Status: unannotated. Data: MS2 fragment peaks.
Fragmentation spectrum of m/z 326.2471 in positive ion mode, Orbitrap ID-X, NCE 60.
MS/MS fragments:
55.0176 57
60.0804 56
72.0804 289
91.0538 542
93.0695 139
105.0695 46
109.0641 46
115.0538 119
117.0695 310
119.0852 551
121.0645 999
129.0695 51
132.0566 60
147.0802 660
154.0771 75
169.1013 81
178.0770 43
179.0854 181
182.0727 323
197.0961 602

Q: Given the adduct [M+H]+, what is the neutral mass? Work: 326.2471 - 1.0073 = 325.2398 Da.
5 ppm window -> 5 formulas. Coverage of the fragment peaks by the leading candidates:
C22H31NO -2.3 ppm, 96%
C15H28FN7 +2.5 ppm, 38%
C14H33ClFN5 -3.2 ppm, 50%
Best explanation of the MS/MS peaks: C22H31NO (-2.3 ppm, RDBE 8).
Explained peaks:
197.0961 C14H13O+, loss of C8H19N
147.0802 C10H11O+, loss of C12H21N
121.0645 C8H9O+, loss of C14H23N
119.0852 C9H11+, loss of C13H21NO
91.0538 C7H7+, loss of C15H25NO; benzyl/tropylium
Fragments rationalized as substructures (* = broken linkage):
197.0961 *C(c1ccccc1)c1cc(C)ccc1O
147.0802 *CCC(*)c1cc(C)ccc1O
121.0645 *C(*)c1cc(C)ccc1O
119.0852 *CCC(*)c1ccccc1
The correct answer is tolterodine, C22H31NO, SMILES Cc1ccc(O)c(C(CCN(C(C)C)C(C)C)c2ccccc2)c1.
